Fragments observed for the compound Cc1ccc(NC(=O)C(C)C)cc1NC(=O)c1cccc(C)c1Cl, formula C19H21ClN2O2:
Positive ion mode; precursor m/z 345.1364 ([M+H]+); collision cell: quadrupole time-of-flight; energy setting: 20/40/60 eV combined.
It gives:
89.039 8
125.016 48
153.011 100
275.095 12
327.127 14
345.137 88
